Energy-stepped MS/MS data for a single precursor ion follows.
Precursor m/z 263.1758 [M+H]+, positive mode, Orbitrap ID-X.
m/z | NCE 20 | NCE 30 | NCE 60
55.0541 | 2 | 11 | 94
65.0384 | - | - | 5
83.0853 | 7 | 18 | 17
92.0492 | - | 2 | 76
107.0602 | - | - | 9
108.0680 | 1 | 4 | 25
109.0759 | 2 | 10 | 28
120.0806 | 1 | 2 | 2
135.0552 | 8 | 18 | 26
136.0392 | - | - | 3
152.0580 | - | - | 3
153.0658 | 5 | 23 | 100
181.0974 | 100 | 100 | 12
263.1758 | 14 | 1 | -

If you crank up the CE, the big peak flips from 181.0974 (C9H13N2O2+) to 153.0658 (C7H9N2O2+).
Major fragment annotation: 181.0974 C9H13N2O2+, 153.0658 C7H9N2O2+, 135.0552 C7H7N2O+, 109.0759 C6H9N2+, 108.0680 C6H8N2+, 92.0492 C6H6N+, 83.0853 C6H11+, 55.0541 C4H7+
Neutral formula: C15H22N2O2
Translate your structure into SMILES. CCOC(=O)c1ccc(NC2CCCCC2)c(N)c1
Title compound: Ferrostatin-1
